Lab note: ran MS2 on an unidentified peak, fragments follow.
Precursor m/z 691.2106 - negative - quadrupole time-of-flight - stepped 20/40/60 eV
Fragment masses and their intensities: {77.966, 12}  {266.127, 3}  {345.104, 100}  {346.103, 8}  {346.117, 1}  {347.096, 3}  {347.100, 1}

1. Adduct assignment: [2M-H]-
2. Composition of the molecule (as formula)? C16H18N4O3S
3. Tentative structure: NS(=O)(=O)N1CCc2ccc(NC(=O)CCc3ccncc3)cc21
